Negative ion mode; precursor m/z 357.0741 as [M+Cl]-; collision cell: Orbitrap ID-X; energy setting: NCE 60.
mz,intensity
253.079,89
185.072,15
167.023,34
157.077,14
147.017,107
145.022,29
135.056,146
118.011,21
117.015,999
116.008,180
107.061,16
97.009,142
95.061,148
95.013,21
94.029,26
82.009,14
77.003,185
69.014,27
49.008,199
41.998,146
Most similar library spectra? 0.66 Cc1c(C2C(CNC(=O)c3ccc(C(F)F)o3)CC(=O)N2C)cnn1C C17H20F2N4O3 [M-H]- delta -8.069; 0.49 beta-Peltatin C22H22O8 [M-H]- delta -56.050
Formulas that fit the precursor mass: C11H19ClN4O5 (+0.9 ppm), C15H13F3N4O (+1.7 ppm), C12H14F4N4O2 (-1.8 ppm); 31 CHNOPSFCl formulas within 5 ppm
Which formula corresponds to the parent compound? C12H14F4N4O2
Main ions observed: 167.023 C5H3F4N2-; 147.017 C5H2F3N2-; 135.056 C7H7N2O-; 95.061 C5H7N2-; 41.998 CNO-
Q: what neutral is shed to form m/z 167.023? C7H11ClN2O2
Which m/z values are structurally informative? 41.998 = cyanate
Annotated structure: Cc1cc(C)n(CC(=O)N2N=C(C(F)F)CC2(O)C(F)F)n1
Identified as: 3,5-bis(difluoromethyl)-1-[(3,5-dimethyl-1H-pyrazol-1-yl)acetyl]-4,5-dihydro-1H-pyrazol-5-ol
